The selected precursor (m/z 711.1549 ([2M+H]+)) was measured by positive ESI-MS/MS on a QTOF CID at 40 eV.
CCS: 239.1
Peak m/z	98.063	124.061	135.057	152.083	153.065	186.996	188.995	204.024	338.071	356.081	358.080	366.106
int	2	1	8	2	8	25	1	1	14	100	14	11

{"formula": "C15H15ClFN3O4", "smiles": "COc1cc(Cl)c(F)c(C(=O)NC2COCC2Oc2cn[nH]c2)c1", "name": "3-chloro-2-fluoro-5-methoxy-N-[(3S,4S)-4-(1H-pyrazol-4-yloxy)oxolan-3-yl]benzamide"}
